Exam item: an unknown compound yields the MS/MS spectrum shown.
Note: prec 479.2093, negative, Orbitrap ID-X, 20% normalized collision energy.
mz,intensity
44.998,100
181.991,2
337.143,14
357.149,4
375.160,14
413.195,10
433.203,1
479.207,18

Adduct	[M+HCOO]-
Neutral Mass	434.2105
Precursor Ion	C25H32FO8-
Fragments	413.195 C24H29O6-; 337.143 C21H21O4-
Formula	C24H31FO6
Groups	ketone, alcohol, steroid-type tetracycle
Name	Triamcinolone acetonide
Smiles	C1=CC2(C)C(=CC1=O)CCC1C3CC4OC(C)(C)OC4(C(=O)CO)C3(C)CC(O)C12F
